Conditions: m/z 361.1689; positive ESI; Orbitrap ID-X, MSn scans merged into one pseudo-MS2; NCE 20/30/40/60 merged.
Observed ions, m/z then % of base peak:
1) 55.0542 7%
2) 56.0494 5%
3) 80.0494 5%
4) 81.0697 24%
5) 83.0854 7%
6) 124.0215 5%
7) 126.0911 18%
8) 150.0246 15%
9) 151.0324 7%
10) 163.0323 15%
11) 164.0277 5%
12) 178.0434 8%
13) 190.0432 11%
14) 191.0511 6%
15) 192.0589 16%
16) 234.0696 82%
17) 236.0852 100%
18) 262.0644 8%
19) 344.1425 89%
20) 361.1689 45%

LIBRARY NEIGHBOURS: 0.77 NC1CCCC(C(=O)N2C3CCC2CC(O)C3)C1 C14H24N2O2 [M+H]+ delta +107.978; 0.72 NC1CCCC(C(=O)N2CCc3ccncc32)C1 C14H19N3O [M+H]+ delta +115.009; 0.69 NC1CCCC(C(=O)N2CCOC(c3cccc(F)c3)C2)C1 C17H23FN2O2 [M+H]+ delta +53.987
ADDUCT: [M+H]+
CANDIDATE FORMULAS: C18H24N4O2S (-1.0 ppm), C19H30Cl2O2 (-1.8 ppm), C17H28O6S (+2.7 ppm), C20H25ClN2O2 (+3.2 ppm), C11H21FN10OS (+3.2 ppm); 36 CHNOPSFCl formulas within 5 ppm
FORMULA: C18H24N4O2S
FRAGMENTS: 344.1425 C18H22N3O2S+; 236.0852 C11H14N3OS+; 234.0696 C11H12N3OS+; 192.0589 C9H10N3S+; 163.0323 C8H7N2S+; 150.0246 C7H6N2S+; 126.0911 C7H12NO+; 81.0697 C6H9+
SMILES: NC1CCCC(C(=O)Nc2ccc3nc(N4CCOCC4)sc3c2)C1
